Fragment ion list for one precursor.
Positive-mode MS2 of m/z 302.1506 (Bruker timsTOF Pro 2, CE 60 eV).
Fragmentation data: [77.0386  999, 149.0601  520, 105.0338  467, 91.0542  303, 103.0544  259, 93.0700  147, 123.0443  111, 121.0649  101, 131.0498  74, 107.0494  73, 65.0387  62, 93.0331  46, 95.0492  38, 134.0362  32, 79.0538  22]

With [M+H]+ as the ion type, we get M = 302.1506 - 1.0073 = 301.1433.
How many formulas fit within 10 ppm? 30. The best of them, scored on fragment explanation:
C9H19N9OS 0.0 ppm, 100%
C13H20FN3O4 -1.5 ppm, 100%
C16H19N3O3 +2.3 ppm, 100%
C10H20N7O2P +5.7 ppm, 100%
Candidate C16H19N3O3 preferred (+2.3 ppm, RDBE 9); candidates such as C9H19N9OS achieve the same coverage only with more heteroatom kinds.
Annotated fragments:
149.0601 C9H9O2+, loss of C7H11N3O
123.0443 C7H7O2+, loss of C9H13N3O
105.0338 C7H5O+, loss of C9H15N3O2
103.0544 C8H7+, loss of C8H13N3O3
93.0700 C7H9+, loss of C9H11N3O3
91.0542 C7H7+, loss of C9H13N3O3; benzyl/tropylium
77.0386 C6H5+, loss of C10H15N3O3; phenyl
Fragment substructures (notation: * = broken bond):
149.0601 *Cc1cccc2c1OCCO2
Compound: OC1CC(NCc2cccc3c2OCCO3)C1n1cccn1; Formula: C16H19N3O3
